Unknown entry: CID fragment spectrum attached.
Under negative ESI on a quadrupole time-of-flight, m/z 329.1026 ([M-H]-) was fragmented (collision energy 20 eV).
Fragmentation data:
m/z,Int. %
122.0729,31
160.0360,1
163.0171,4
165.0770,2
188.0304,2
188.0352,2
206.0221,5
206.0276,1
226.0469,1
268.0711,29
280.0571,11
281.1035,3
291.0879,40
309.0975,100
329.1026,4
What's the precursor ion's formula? C14H13F4N4O-
Write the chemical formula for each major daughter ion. 309.0975 C14H12F3N4O-, 280.0571 C12H7F3N4O-, 268.0711 C12H9F3N3O-, 163.0171 C7H3F4-, 122.0729 C6H8N3-
Formula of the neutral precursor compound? C14H14F4N4O
What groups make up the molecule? amide; benzene ring; trifluoromethyl; aryl fluoride
Can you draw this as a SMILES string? CCC(NC(=O)c1cccc(C(F)(F)F)c1F)c1nc(C)n[nH]1
